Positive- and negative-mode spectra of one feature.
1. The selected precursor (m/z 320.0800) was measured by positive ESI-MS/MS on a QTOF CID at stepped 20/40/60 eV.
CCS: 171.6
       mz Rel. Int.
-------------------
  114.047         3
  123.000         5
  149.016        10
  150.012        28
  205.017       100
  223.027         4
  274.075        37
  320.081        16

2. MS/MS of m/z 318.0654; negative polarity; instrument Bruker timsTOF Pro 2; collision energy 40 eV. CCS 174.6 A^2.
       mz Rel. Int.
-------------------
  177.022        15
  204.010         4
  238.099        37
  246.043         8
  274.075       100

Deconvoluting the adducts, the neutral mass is 319.0727 from 320.0800 as [M+H]+; 319.0727 from 318.0654 as [M-H]-.
{"formula": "C15H14ClN3O3", "fragments": "from the [M+H]+ precursor, 274.075 C14H13ClN3O+; 205.017 C10H6ClN2O+", "smiles": "O=C(O)C1CCCN1C(=O)c1cc(-c2ccccc2Cl)[nH]n1"}
